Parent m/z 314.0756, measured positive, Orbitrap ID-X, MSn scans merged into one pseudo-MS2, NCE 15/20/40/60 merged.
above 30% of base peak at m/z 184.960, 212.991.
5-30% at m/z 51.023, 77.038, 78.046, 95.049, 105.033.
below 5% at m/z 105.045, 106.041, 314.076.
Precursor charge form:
[M+H]+
Neutral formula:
C14H20BrNO2
Major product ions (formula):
212.991 C9H10BrO+, 184.960 C7H6BrO+, 77.038 C6H5+
Compound:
N-(3-bromo-4-ethoxybenzyl)-N-(tetrahydro-2-furanylmethyl)amine
Structure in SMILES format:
CCOc1ccc(CNCC2CCCO2)cc1Br
